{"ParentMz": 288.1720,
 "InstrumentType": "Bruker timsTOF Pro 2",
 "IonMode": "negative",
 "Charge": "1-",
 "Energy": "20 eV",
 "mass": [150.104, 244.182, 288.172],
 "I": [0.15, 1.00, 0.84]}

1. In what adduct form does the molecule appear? [M-H]-
2. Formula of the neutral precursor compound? C16H23N3O2
3. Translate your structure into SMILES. c1(N2CC(C(=O)O)C(C3CC3)C2)cc(CCCC)ncn1
